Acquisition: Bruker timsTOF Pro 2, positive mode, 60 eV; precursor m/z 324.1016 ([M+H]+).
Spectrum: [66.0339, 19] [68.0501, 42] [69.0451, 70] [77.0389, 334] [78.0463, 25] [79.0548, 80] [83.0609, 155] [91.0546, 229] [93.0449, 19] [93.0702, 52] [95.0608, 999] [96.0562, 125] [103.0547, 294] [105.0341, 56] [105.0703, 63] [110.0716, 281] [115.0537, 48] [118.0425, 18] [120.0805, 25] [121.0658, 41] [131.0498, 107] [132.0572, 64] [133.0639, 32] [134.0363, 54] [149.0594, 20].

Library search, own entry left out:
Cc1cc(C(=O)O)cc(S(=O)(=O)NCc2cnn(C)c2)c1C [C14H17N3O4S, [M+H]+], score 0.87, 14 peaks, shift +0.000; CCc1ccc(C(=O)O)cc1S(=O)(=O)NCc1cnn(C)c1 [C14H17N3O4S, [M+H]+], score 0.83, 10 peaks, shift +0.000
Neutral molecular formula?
C14H17N3O4S
Diagnostic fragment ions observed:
105.0341 = benzoyl; 91.0546 = benzyl/tropylium; 77.0389 = phenyl
How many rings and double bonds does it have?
8
Which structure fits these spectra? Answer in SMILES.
c1c(CNS(=O)(=O)c2ccc(CC)c(C(=O)O)c2)cnn1C
Name:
2-ethyl-5-{[(1-methyl-1H-pyrazol-4-yl)methyl]sulfamoyl}benzoic acid
